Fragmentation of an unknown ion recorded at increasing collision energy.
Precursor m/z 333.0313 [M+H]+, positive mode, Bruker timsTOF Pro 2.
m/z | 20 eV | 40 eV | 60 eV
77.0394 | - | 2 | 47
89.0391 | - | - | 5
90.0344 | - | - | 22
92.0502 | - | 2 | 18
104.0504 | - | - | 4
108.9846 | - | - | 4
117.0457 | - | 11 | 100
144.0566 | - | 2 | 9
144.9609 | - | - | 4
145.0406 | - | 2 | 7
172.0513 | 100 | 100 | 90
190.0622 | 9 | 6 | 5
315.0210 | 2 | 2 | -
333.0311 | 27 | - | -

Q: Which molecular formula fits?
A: C15H10Cl2N4O
Q: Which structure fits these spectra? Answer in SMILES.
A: O=C(Nc1cc(Cl)ccc1Cl)c1ncn(-c2ccccc2)n1
Q: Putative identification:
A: N-(2,5-dichlorophenyl)-1-phenyl-1H-1,2,4-triazole-3-carboxamide
